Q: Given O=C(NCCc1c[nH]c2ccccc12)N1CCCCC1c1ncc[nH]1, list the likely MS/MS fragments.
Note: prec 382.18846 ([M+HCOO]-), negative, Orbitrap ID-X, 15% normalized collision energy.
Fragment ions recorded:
336.18259: 1.00 C19H22N5O-
185.07146: 0.43 C11H9N2O-
150.10329: 0.11 C8H12N3-
41.99811: 0.06 CNO-
